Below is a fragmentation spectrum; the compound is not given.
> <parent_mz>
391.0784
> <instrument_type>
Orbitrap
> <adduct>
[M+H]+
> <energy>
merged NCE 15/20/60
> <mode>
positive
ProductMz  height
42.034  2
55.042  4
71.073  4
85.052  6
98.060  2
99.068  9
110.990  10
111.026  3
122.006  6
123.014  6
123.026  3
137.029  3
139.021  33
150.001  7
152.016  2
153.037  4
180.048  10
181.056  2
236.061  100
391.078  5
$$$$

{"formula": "C18H18N2O4S2", "groups": "aniline nitrogen; benzene ring; morpholine; thiophene", "smiles": "Cc1ccc(S(=O)(=O)c2nc(-c3cccs3)oc2N2CCOCC2)cc1"}
